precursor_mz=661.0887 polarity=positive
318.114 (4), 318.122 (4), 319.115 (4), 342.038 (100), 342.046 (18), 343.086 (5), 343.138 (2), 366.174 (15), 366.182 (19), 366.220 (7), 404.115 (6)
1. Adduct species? [2M+Na]+
2. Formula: C13H12F3NO3S
3. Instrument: Bruker timsTOF Pro 2
4. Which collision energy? 20/40/60 eV combined
5. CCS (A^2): 252.3
